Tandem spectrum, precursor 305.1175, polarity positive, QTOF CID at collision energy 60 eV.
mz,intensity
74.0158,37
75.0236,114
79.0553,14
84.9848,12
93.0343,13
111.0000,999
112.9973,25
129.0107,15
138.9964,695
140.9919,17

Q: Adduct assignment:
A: [M+H]+
Q: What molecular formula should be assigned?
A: C15H17ClN4O
Q: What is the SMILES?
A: O=C(c1ccccc1Cl)N1CCCC(n2ccnn2)CC1
Q: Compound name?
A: 1-(2-chlorobenzoyl)-4-(1H-1,2,3-triazol-1-yl)azepane
